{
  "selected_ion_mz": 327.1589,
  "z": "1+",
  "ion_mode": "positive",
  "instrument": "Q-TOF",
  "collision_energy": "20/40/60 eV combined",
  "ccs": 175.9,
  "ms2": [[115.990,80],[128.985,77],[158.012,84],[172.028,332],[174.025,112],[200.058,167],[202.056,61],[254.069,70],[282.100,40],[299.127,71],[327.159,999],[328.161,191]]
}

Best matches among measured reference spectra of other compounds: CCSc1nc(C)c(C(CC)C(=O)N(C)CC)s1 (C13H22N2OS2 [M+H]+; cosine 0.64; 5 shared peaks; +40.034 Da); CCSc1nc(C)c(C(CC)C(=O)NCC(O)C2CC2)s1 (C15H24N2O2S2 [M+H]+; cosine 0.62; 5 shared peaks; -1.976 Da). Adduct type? [M+H]+. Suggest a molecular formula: C15H23ClN4O2. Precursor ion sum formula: C15H24ClN4O2+. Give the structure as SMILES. C(C)Oc1nc(N2CC3COCC3(CN(C)C)C2)ncc1Cl. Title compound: rac-{[(3aR,6aR)-5-(5-chloro-4-ethoxypyrimidin-2-yl)-hexahydro-1H-furo[3,4-c]pyrrol-3a-yl]methyl}dimethylamine.
